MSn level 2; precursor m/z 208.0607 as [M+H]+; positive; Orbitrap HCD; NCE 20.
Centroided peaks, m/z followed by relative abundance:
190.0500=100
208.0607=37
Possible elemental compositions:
C10H9NO4 (+1.3 ppm), C8H11F2NOS (+2.3 ppm), C7H10FNO5 (-4.2 ppm)
MolecularFormula:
C10H9NO4
Losses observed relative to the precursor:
H2O (water) to 190.0500
Propose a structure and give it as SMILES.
Cc1cc(-c2oc(C)cc2C(=O)O)no1
What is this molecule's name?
5-Methyl-2-(5-methyl-1,2-oxazol-3-yl)furan-3-carboxylic acid
